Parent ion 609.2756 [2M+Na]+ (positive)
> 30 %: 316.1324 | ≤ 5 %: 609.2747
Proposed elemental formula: C16H20FNO3. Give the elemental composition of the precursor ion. C32H40F2N2NaO6+. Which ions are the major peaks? 316.1324 C16H20FNNaO3+. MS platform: Bruker timsTOF Pro 2. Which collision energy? 20 eV. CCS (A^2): 247.4.
